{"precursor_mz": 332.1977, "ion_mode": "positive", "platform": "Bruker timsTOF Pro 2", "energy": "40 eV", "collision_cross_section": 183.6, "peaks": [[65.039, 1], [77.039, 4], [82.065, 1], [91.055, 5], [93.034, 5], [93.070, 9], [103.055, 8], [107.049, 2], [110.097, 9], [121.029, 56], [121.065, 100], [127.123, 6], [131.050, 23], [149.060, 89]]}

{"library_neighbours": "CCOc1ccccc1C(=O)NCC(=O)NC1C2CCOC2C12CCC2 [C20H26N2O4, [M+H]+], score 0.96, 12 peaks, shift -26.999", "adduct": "[M+H]+", "neutral_mass": "331.1896", "formula": "C18H25N3O3", "precursor_ion": "C18H26N3O3+", "fragments": "149.060 C9H9O2+; 131.050 C9H7O+; 127.123 C7H15N2+; 121.065 C8H9O+; 121.029 C7H5O2+; 110.097 C7H12N+; 103.055 C8H7+; 93.070 C7H9+", "diagnostic_ions": "77.039 = phenyl", "groups": "amide; tertiary amine; benzene ring; pyrrolidine", "smiles": "CCOc1ccccc1C(=O)NCC(=O)NC1CCN(C2CC2)C1"}
